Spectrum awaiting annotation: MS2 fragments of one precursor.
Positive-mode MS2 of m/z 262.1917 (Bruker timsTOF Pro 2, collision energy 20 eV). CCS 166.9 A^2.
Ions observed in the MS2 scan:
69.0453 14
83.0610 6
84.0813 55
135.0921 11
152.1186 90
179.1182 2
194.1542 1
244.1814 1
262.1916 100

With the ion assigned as [M+H]+, the free molecule has mass 262.1917 - 1.0073 = 261.1844.
Filtering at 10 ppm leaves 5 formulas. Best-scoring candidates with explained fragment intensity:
C15H23N3O +1.2 ppm, 100%
C12H24FN3O2 -3.2 ppm, 42%
C13H28NO2P -5.1 ppm, 88%
C8H20FN9 +7.1 ppm, 93%
Anyone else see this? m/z 244.1814 fits C15H22N3+ from C15H23N3O but nothing from C8H20FN9.
In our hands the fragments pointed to C15H23N3O: +1.2 ppm, RDBE 6.
Going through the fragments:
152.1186 C8H14N3+, loss of C7H10O
135.0921 C8H11N2+, loss of C7H13NO
84.0813 C5H10N+, loss of C10H14N2O; tetrahydropyridinium (piperidine type)
83.0610 C4H7N2+, loss of C11H17NO
69.0453 C3H5N2+, loss of C12H19NO
On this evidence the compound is 3-cyclobutyl-1-[2-(1H-imidazol-2-yl)piperidin-1-yl]propan-1-one (C15H23N3O), SMILES O=C(CCC1CCC1)N1CCCCC1c1ncc[nH]1.
